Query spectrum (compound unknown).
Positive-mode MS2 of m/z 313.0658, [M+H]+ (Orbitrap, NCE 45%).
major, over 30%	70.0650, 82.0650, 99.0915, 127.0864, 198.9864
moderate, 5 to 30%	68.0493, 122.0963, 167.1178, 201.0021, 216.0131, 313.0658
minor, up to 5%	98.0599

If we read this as [M+H]+, the neutral should be 313.0658 - 1.0073 = 312.0585 Da.
Allowing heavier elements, C12H17BrN4O fits at -0.2 ppm (RDBE 6).
Sub-formulas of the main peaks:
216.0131 C7H11BrN3+, loss of C5H7NO
201.0021 C7H10BrN2+, loss of C5H8N2O
198.9864 C7H8BrN2+, loss of C5H10N2O
127.0864 C6H11N2O+, loss of C6H7BrN2
99.0915 C5H11N2+, loss of C7H7BrN2O
82.0650 C5H8N+, loss of C7H10BrN3O
70.0650 C4H8N+, loss of C8H10BrN3O
Explained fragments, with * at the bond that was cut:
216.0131 *N1CC(Cn2cc(Br)cn2)C1
201.0021 *CC(C*)Cn1cc(Br)cn1
198.9864 *CC(C*)Cn1cc(Br)cn1
70.0650 *CC1CN(*)C1
Answer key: 3-{3-[(4-bromo-1H-pyrazol-1-yl)methyl]azetidin-1-yl}piperidin-2-one (C12H17BrN4O); SMILES C1C(Cn2cc(Br)cn2)CN1C1CCCNC1=O
